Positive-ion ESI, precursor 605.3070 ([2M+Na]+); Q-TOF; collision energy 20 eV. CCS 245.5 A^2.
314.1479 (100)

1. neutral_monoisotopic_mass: 291.1583
2. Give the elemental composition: C15H21N3O3
